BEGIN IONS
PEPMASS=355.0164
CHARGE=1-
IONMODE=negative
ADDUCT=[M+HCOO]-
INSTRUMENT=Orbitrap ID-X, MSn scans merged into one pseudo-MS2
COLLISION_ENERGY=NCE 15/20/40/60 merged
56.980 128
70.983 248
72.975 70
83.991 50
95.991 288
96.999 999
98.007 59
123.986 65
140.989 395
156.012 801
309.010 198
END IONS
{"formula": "C13H11ClN2O3S", "smiles": "COC(=O)c1sccc1NC(=O)Nc1ccc(Cl)cc1"}
